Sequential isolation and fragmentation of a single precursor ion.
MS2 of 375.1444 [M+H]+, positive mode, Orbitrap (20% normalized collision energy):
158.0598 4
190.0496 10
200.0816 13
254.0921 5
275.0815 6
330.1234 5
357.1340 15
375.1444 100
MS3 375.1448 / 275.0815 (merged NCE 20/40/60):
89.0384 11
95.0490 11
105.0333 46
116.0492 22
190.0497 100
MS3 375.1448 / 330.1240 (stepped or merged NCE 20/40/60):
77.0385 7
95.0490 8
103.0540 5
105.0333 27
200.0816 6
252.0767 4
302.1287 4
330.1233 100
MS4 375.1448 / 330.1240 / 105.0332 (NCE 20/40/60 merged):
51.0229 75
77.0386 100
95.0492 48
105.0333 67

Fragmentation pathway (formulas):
C21H19N4O3+, minus CH3NO gives C20H16N3O2+
Chemical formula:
C21H18N4O3
Connectivity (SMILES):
Cc1c(NC(=O)c2cc(-c3ccccc3)on2)c(=O)n(-c2ccccc2)n1C
